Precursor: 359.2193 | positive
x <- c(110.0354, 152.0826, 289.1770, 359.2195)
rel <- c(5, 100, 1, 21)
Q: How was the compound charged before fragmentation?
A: [M+H]+
Q: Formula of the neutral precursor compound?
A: C18H26N6O2
Q: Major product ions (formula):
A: 152.0826 C7H10N3O+; 110.0354 C4H4N3O+
Q: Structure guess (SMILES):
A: CC(C)c1nnc(C23CCC2CCN3C(=O)c2cnn(C(C)C)c2N)o1
Q: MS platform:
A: Bruker timsTOF Pro 2
Q: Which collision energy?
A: 20 eV
Q: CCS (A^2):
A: 192.2
